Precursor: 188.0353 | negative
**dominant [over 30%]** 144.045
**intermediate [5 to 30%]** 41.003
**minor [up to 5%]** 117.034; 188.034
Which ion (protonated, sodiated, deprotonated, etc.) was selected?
[M-H]-
Determine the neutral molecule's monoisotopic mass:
189.0426
From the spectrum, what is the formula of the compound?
C10H7NO3
Structure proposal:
c1ccccc1-c1ncc(C(=O)O)o1
Which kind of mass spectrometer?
Orbitrap ID-X
CE:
20% (normalized)
